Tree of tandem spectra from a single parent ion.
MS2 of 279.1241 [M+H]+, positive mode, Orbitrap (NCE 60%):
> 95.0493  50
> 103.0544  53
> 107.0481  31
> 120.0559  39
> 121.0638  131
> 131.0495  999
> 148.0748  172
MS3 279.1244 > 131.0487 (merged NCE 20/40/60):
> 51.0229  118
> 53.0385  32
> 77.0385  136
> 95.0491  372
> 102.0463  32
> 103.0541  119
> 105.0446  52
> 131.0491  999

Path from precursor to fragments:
C16H15N4O+ -(C7H8N4)-> C9H7O+
Q: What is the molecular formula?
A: C16H14N4O
Q: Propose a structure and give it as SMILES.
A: Cc1[nH]nc2ncc(NCc3ccc4occc4c3)cc12
